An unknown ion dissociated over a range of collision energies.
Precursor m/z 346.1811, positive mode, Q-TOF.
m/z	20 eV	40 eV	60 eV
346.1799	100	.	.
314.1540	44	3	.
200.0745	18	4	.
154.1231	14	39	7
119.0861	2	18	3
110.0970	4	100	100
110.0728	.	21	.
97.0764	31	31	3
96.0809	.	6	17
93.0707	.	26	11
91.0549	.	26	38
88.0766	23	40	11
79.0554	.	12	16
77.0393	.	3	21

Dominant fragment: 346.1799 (C15H28N3O4S+) at low energy, 110.0970 (C7H12N+) at high energy.
1. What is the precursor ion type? [M+H]+
2. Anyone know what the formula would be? C15H27N3O4S
3. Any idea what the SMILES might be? COCCN(CCC#N)S(=O)(=O)N1CCCC2(CCOCC2)C1
